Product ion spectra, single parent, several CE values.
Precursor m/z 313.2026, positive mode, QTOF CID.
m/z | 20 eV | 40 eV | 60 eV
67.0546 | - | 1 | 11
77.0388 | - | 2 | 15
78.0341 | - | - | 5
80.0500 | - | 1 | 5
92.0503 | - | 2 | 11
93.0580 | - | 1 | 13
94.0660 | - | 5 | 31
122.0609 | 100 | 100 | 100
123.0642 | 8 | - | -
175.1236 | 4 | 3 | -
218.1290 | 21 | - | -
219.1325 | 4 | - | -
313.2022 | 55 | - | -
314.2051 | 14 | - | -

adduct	[M+H]+
formula	C18H24N4O
smiles	Cc1ccn(C)c1C(=O)NC1CCN(Cc2ccncc2)CC1
name	1,3-dimethyl-N-{1-[(pyridin-4-yl)methyl]piperidin-4-yl}-1H-pyrrole-2-carboxamide
